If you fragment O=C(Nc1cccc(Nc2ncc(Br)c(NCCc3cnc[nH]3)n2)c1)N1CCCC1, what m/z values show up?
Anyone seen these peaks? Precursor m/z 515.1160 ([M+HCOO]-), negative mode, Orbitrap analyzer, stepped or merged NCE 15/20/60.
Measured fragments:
No.  m/z  Rel. Int. [%]  annotation
1  78.9185  20  Br-
2  158.0357  14
3  303.9827  14  C11H7BrN5O-
4  318.1104  4  C16H12N7O-
5  398.0356  100  C16H13BrN7O-
6  469.1093  43  C20H22BrN8O-
